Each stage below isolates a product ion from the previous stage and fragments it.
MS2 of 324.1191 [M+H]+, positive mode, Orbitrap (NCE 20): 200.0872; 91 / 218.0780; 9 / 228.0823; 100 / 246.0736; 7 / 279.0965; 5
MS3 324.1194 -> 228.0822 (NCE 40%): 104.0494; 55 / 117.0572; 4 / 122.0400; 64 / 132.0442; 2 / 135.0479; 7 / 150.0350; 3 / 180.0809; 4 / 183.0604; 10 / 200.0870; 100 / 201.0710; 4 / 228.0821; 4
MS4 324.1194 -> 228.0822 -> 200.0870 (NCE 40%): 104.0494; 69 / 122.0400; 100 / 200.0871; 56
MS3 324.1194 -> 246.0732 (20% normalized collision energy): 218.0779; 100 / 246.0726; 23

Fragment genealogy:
C20H16F2NO+ -(C6H5F)-> C14H11FNO+ -(CO)-> C13H11FN+
C20H16F2NO+ -(C6H6)-> C14H10F2NO+
Question: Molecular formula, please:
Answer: C20H15F2NO
Question: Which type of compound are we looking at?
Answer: Benzenoids > Triphenyl compounds
Question: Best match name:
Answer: Senicapoc
Question: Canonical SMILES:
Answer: NC(=O)C(c1ccccc1)(c1ccc(F)cc1)c1ccc(F)cc1
